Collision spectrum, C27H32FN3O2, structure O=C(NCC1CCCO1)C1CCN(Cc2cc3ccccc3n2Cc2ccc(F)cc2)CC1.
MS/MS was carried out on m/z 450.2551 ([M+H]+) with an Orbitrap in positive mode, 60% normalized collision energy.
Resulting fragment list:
238.1028, 100; 109.0443, 44; 236.0871, 25; 223.0794, 17; 218.0965, 17; 221.0762, 10; 57.0695, 6; 222.0721, 4; 211.0914, 4; 217.0888, 4; 237.0956, 3; 196.0690, 2
